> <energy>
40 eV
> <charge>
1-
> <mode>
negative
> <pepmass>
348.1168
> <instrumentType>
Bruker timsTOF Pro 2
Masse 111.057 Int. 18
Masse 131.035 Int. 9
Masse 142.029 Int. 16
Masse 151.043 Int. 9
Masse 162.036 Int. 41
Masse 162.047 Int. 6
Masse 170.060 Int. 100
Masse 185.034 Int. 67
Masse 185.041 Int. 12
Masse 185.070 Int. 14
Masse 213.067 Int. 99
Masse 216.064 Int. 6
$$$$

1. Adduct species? [M-H]-
2. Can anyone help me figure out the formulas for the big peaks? 213.067 C12H9N2O2-; 170.060 C11H8NO-; 162.036 C9H5FNO-
3. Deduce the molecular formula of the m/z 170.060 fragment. C11H8NO-
4. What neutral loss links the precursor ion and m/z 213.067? C5H7F2NO
5. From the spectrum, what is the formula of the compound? C17H17F2N3O3
6. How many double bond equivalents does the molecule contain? 10
7. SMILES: NC(=O)C1CC(F)CN1C(=O)CCc1ncc(-c2ccccc2F)o1
